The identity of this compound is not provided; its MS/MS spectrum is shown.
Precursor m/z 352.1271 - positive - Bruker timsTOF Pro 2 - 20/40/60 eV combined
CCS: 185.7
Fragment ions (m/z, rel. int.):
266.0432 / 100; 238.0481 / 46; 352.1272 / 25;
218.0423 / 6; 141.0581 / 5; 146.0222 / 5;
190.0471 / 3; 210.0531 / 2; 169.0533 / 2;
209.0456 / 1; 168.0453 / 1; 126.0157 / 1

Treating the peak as [M+H]+ leaves a neutral of 352.1271 - 1.0073 = 351.1198 Da.
Elemental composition C17H16F3N3O2 (+1.0 ppm, RDBE 10), picked from 77 formulas within 10 ppm.
Main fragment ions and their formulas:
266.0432 C13H7F3NO2+, loss of C4H10N2
238.0481 C12H7F3NO+, loss of C5H10N2O
146.0222 C6H3F3N+, loss of C11H14N2O2
Parts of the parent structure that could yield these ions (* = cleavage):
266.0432 *C(=O)c1ccc(Oc2ccc(C(F)(F)F)cn2)cc1
238.0481 *c1ccc(Oc2ccc(C(F)(F)F)cn2)cc1
146.0222 *c1ccc(C(F)(F)F)cn1
The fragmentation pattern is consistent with n1cc(C(F)(F)F)ccc1Oc1ccc(C(=O)N2CCC(N)C2)cc1, formula C17H16F3N3O2.
